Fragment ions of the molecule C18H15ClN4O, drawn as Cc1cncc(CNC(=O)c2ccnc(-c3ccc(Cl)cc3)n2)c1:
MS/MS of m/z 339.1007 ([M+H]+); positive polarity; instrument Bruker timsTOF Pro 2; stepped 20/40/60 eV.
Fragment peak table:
ProductMz  rel_int  label
77.0394  11  C6H5+
79.0551  9  C6H7+
94.0658  2  C6H8N+
106.0657  65  C7H8N+
107.0731  34  C7H9N+
128.0501  2
129.0463  3
138.0112  3
149.0715  73  C8H9N2O+
155.0607  4  C10H7N2+
164.0266  2
189.0220  2  C10H6ClN2+
191.0374  24  C10H8ClN2+
339.1018  100  C18H16ClN4O+
Ion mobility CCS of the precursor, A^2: 192.6
